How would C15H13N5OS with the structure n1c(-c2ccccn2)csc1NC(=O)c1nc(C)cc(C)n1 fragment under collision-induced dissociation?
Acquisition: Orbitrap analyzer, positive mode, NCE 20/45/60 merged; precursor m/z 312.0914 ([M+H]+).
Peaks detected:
66.033 | 7
67.029 | 9
107.060 | 9 [C6H7N2+]
109.076 | 41 [C6H9N2+]
125.071 | 75
136.021 | 5
204.023 | 39 [C9H6N3OS+]
312.091 | 100 [C15H14N5OS+]
